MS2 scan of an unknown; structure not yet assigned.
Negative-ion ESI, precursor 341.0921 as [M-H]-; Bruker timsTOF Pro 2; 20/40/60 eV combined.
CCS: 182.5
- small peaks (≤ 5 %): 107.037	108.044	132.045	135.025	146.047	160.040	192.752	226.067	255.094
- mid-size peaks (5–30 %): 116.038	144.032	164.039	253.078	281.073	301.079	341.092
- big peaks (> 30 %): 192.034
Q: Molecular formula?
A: C16H14F4N2O2
Q: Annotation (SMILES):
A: Cc1cc(=O)c(C(=O)N(Cc2ccc(F)cc2)CC(F)(F)F)c[nH]1
